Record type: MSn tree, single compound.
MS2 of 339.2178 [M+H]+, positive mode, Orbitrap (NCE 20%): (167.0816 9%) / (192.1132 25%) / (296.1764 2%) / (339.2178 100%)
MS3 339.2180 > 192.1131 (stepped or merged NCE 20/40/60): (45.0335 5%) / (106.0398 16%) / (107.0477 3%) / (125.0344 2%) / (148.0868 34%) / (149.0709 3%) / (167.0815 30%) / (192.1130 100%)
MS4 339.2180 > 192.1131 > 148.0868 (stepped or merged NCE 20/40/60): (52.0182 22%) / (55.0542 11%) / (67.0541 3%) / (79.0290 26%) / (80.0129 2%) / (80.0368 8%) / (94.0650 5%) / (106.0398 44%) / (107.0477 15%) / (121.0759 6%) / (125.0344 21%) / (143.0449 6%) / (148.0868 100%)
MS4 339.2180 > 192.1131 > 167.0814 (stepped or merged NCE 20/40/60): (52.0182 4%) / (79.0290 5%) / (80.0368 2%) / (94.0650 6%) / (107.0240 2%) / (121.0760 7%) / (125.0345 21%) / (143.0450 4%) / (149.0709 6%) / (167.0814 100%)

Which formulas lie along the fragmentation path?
C20H27N4O+ -(C10H13N)-> C10H14N3O+ -(C2H4O)-> C8H10N3+
{"formula": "C20H26N4O", "smiles": "Cc1cccc(N2CCN(C(=O)c3cn4c(n3)CCCC4)CC2)c1C", "name": "1-(2,3-DIMETHYLPHENYL)-4-{5H,6H,7H,8H-IMIDAZO[1,2-A]PYRIDINE-2-CARBONYL}PIPERAZINE"}
